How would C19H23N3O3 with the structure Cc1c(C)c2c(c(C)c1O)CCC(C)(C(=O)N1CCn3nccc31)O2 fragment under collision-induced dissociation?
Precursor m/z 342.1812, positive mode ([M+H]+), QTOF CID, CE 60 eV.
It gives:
205.1232 14
190.0997 63
189.0923 16
187.1125 9
175.0763 72
172.0896 17
162.1038 6
159.1178 10
149.0970 34
147.0820 12
144.0939 13
136.0886 11
135.0814 17
129.0707 14
121.1018 6
121.0653 6
119.0866 13
110.0721 100
105.0706 13
91.0551 14
CCS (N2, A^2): 184.2
